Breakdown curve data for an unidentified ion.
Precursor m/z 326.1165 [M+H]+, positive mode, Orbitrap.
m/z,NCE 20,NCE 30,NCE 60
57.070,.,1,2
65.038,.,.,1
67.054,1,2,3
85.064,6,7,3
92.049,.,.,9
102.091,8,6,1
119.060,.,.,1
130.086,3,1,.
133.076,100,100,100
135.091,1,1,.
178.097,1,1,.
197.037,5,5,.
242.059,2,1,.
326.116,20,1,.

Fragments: 133.076 C8H9N2+
Formula: C14H19N3O4S
Smiles: CN1c2ccccc2N(CC(=O)NCC2CCCO2)S1(=O)=O
